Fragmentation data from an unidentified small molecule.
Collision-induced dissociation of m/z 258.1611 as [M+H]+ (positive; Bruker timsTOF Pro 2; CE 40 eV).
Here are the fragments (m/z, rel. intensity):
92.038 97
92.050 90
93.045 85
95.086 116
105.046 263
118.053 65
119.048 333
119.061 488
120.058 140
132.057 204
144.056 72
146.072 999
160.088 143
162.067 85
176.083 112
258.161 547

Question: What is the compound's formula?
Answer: C15H19N3O
Question: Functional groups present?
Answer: aniline nitrogen; nitrile; pyridine
Question: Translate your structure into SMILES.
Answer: N#Cc1ccc(N2CCOCC3(CCCC3)C2)cn1
